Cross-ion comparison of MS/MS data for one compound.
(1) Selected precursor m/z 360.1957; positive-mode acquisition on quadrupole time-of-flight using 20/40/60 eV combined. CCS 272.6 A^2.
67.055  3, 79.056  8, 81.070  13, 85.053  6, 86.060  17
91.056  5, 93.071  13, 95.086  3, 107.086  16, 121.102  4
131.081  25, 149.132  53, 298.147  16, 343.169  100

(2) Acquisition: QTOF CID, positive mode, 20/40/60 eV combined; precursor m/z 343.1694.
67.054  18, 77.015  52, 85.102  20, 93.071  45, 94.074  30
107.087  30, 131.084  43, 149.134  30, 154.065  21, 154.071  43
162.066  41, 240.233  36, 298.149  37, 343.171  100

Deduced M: 342.1619 from 360.1957 as [M+NH4]+, 342.1621 from 343.1694 as [M+H]+.
- Empirical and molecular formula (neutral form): C16H26N2O4S
- Note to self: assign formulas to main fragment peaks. from the [M+NH4]+ precursor, 343.169 C16H27N2O4S+, 149.132 C11H17+, 131.081 C5H11N2O2+, 107.086 C8H11+, 86.060 C4H8NO+
- Structure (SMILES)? NC(=O)C1CN(S(=O)(=O)CC2C3CC4CC(C3)CC2C4)CCO1
